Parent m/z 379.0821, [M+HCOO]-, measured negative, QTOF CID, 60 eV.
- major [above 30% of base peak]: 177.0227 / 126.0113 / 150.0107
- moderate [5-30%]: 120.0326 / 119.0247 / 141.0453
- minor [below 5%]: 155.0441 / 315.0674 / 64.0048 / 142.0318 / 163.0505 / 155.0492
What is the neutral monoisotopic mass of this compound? 334.0833. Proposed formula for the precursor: C16H16ClN4O5-. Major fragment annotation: 177.0227 C9H6ClN2-; 141.0453 C9H5N2-; 119.0247 C6H3N2O-. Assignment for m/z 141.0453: C9H5N2-. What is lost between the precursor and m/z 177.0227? C7H10N2O5. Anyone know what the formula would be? C15H15ClN4O3. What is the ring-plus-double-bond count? 10. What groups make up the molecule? amide, benzene ring, morpholine, pyrazole, aryl chloride. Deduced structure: c1nn(-c2cccc(Cl)c2)cc1C(=O)N1CCOCC1C(N)=O. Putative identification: 4-[1-(3-chlorophenyl)-1H-pyrazole-4-carbonyl]morpholine-3-carboxamide.
